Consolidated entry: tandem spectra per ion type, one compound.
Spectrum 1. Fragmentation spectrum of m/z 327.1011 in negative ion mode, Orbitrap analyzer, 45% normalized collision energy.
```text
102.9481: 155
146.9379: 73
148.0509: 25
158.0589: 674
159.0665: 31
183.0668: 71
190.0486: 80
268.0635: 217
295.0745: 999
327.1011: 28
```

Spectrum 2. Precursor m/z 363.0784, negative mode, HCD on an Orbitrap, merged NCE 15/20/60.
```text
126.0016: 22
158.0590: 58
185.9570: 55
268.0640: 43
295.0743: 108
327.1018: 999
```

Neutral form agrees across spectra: 328.1084 from 327.1011 as [M-H]-, 328.1090 from 363.0784 as [M+Cl]-.
FORMULA	C17H17ClN4O
FRAGMENTS	from the [M-H]- precursor, 295.0745 C16H12ClN4-; 268.0635 C15H11ClN3-; 183.0668 C10H7N4-; 159.0665 C8H7N4-; 158.0589 C8H6N4-
NAME	N-[2-(3-Chlorophenyl)-2-methoxypropyl]pyrido[3,4-d]pyrimidin-4-amine
SMILES	n1cnc(NCC(C)(OC)c2cccc(Cl)c2)c2ccncc12
